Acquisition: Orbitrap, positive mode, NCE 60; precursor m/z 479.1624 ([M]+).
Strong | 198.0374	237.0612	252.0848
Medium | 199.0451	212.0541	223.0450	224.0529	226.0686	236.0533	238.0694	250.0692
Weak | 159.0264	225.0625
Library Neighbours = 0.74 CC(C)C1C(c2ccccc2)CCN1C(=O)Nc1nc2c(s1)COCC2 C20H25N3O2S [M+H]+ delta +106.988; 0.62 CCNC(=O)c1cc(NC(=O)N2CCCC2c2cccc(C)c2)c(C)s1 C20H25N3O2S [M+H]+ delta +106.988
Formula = C30H27N2S2+
Class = Organoheterocyclic compounds > Naphthothiazoles
Smiles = CCN1C(=CC(C)=Cc2sc3ccc4ccccc4c3[n+]2CC)Sc2ccc3ccccc3c21
